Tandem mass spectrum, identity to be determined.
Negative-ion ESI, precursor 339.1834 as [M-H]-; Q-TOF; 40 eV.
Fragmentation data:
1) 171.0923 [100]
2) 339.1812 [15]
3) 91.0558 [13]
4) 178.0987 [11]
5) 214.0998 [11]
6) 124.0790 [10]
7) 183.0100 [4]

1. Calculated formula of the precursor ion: C19H23N4O2-
2. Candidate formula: C19H24N4O2
3. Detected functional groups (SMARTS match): amide; lactam; benzene ring; pyrazole
4. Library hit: 1-benzyl-N-(2,2-dimethyl-6-oxopiperidin-3-yl)-5-methyl-1H-pyrazole-4-carboxamide
5. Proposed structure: Cc1c(C(=O)NC2CCC(=O)NC2(C)C)cnn1Cc1ccccc1
